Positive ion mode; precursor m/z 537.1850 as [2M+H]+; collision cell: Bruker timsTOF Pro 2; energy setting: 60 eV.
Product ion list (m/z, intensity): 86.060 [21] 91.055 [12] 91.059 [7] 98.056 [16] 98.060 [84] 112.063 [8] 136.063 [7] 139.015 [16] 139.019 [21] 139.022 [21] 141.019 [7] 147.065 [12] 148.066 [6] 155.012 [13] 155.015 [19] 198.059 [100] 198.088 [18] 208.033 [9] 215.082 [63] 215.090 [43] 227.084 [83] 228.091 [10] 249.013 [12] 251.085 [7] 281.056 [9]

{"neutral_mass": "268.0882", "precursor_ion": "C24H33N4O6S2+", "fragments": "227.084 C10H15N2O2S+; 198.059 C9H12NO2S+; 155.015 C7H7O2S+; 139.022 C7H7OS+; 112.063 C5H8N2O+; 98.060 C5H8NO+; 91.055 C7H7+; 86.060 C4H8NO+", "formula": "C12H16N2O3S", "rdbe": "6", "groups": "lactam; sulfonamide; benzene ring", "smiles": "Cc1ccc(S(=O)(=O)N2CCNC(=O)CC2)cc1"}
